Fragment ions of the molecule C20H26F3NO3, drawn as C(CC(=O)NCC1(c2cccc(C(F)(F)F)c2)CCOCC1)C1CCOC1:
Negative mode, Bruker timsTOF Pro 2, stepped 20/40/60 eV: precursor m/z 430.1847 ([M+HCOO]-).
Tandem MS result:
* 179.068 4 <C11H9F2->
* 199.074 3 <C11H10F3->
* 209.078 5
* 227.069 5 <C12H10F3O->
* 229.084 77 <C12H12F3O->
* 384.178 100 <C20H25F3NO3->
* 430.184 7
Ion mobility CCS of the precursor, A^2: 197.6
